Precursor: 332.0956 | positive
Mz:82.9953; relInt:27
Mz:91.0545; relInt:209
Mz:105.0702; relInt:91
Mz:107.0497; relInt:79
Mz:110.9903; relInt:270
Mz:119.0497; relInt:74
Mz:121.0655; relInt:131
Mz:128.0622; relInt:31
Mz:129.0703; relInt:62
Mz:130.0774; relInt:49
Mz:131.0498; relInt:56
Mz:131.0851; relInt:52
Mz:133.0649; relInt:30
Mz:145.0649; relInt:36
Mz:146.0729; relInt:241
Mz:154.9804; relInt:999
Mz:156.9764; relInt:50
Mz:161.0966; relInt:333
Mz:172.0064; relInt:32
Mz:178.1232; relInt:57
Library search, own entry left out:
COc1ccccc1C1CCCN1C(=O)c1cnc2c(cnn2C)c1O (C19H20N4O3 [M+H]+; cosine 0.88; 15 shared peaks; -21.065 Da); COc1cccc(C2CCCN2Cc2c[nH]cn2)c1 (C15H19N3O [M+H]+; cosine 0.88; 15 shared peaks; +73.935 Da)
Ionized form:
[M+H]+
Calc. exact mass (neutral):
331.0878
Which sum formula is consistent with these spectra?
C17H17NO4S
Which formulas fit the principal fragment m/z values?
161.0966 C11H13O+, 154.9804 C6H3O3S+, 146.0729 C10H10O+, 121.0655 C8H9O+, 110.9903 C5H3OS+, 107.0497 C7H7O+, 105.0702 C8H9+, 91.0545 C7H7+
Elucidated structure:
COc1ccccc1C1(CNC(=O)c2ccc(C(=O)O)s2)CC1
Annotated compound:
5-({[1-(2-methoxyphenyl)cyclopropyl]methyl}carbamoyl)thiophene-2-carboxylic acid
Instrument:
Bruker timsTOF Pro 2
Which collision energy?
40 eV
Collision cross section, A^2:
177.4
